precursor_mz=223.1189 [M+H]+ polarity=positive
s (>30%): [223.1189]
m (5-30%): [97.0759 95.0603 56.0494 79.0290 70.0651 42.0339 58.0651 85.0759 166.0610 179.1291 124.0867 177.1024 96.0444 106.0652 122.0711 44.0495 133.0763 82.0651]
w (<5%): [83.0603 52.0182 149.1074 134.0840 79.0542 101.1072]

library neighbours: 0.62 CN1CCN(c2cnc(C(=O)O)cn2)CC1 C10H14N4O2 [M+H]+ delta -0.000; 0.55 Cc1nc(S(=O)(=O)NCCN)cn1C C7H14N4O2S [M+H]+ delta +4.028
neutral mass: 222.1117
candidate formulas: C10H14N4O2 (-0.2 ppm), C10H22OS2 (+1.9 ppm), C5H15ClN8 (+3.6 ppm)
formula: C10H14N4O2
smiles: CN1CCN(c2ccc(C(=O)O)nn2)CC1
instrument: Orbitrap ID-X
collision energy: NCE 20/30/45/60 merged
